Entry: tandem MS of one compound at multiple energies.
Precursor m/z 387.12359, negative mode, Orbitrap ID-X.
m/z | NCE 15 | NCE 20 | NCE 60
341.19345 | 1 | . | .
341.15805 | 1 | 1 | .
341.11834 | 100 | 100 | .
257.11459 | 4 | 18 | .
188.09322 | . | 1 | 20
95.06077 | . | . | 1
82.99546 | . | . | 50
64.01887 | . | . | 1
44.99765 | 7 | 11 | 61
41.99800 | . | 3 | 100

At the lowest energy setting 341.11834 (C16H17N6OS-) is the base peak; at the highest, 41.99800 (CNO-) is.
adduct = [M+HCOO]-
fragments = 341.11834 C16H17N6OS-, 257.11459 C12H13N6O-, 82.99546 C4H3S-, 41.99800 CNO-
formula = C16H18N6OS
smiles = Cc1cc(C)n(-c2ccc(NCCNC(=O)c3cccs3)nn2)n1
